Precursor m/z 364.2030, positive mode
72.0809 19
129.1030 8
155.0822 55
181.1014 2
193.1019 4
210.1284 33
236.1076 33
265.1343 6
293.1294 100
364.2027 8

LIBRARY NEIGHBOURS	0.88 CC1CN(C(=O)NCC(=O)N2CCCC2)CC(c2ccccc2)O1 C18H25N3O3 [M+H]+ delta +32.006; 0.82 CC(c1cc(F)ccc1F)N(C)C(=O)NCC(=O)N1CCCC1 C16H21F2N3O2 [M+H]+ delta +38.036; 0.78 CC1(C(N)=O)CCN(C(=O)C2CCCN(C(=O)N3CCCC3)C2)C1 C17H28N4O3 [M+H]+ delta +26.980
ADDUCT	[M+H]+
CANDIDATE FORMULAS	C22H25N3O2 (+2.9 ppm), C17H23F2N7 (-7.1 ppm), C27H25N (-8.2 ppm), C15H30FN5S2 (+8.4 ppm); 41 CHNOPSFCl formulas within 10 ppm
FORMULA	C22H25N3O2
NAME	4-(naphthalen-1-yl)-N-[2-oxo-2-(pyrrolidin-1-yl)ethyl]-1,2,3,6-tetrahydropyridine-1-carboxamide
SMILES	O=C(CNC(=O)N1CC=C(c2cccc3ccccc23)CC1)N1CCCC1
INSTRUMENT	Bruker timsTOF Pro 2
COLLISION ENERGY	20 eV
CCS	200.2
